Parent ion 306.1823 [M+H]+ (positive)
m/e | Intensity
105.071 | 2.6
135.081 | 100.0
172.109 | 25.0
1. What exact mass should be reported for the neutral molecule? 305.1739
2. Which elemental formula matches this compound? C16H23N3O3
3. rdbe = 7
4. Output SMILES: COc1ccccc1C(C)N(C)CC(=O)N1CCNC(=O)C1
5. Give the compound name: 4-(2-{[1-(2-methoxyphenyl)ethyl](methyl)amino}acetyl)piperazin-2-one
6. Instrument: Bruker timsTOF Pro 2
7. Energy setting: 20 eV
8. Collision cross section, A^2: 171.8
